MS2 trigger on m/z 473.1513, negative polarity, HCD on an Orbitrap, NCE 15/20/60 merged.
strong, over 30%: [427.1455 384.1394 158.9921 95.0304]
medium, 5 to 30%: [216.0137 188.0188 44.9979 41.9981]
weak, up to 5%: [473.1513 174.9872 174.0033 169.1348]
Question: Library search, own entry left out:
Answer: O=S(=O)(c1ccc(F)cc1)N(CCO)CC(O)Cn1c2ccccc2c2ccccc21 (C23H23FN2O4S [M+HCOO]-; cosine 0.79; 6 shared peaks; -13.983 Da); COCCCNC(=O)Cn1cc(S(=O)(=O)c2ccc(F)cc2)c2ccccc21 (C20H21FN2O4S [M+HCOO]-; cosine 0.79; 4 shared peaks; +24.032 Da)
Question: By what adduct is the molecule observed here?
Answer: [M+HCOO]-
Question: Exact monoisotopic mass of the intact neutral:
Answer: 428.1530
Question: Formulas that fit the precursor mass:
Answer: C18H25FN4O5S (+0.3 ppm), C12H25ClN8O7 (-0.9 ppm), C26H24ClF3 (+2.9 ppm); 99 CHNOPSFCl formulas within 5 ppm
Question: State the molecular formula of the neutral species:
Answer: C18H25FN4O5S
Question: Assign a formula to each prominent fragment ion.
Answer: 427.1455 C18H24FN4O5S-, 384.1394 C17H23FN3O4S-, 216.0137 C8H7FNO3S-, 158.9921 C6H4FO2S-, 95.0304 C6H4F-
Question: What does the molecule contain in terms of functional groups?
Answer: amide, alcohol, sulfonamide, urea, benzene ring, piperidine, pyrrolidine
Question: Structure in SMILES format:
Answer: NC(=O)N1CCCC(CNC(=O)C2CC(O)CN2S(=O)(=O)c2ccc(F)cc2)C1
